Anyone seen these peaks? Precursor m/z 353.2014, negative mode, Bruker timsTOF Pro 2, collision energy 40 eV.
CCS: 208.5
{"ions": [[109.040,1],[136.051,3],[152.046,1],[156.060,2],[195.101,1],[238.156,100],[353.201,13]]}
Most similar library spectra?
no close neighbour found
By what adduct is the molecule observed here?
[M-H]-
Formulas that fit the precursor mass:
C17H30N4O2S (-0.8 ppm), C14H28F2N4O4 (+2.3 ppm), C14H29ClF2N6 (-6.6 ppm), C10H24F2N10O2 (+9.9 ppm); 34 CHNOPSFCl formulas within 10 ppm
Proposed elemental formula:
C17H30N4O2S
Inferred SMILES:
CC1CN(C(C(=O)Nc2nnc(C(C)(C)C)s2)C(C)C)CC(C)O1
